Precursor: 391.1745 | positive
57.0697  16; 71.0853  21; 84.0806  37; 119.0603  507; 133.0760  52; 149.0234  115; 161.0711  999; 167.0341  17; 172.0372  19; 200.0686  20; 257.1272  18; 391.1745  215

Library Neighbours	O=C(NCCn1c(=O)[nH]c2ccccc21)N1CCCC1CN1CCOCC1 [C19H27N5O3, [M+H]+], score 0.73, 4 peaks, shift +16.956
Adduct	[M+H]+
Neutral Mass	390.1667
Formula	C20H21F3N4O
Fragments	161.0711 C9H9N2O+; 133.0760 C8H9N2+; 119.0603 C7H7N2+; 84.0806 C5H10N+
Class	Organoheterocyclic compounds > Diazinanes > Piperazines
Smiles	[nH]1c(=O)n(CCN2CCN(c3cccc(C(F)(F)F)c3)CC2)c2ccccc12
Name	Flibanserin
Instrument	Orbitrap ID-X
Collision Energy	merged NCE 20/45/60
